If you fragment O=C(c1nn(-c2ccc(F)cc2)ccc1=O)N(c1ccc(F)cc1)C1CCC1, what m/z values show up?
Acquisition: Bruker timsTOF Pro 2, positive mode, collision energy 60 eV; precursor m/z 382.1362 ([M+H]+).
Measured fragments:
    134.0404,100% <C8H5FN+>
    189.0467,71%
    95.0296,41% <C6H4F+>
    160.0440,38%
    147.0358,25%
    107.0297,19% <C7H4F+>
    141.0459,18%
    114.0342,7% <C8H4N+>
    310.0792,4% <C17H10F2N3O+>
    75.0234,4% <C6H3+>
    109.0454,3%
    162.0358,3%
CCS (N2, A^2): 181.1
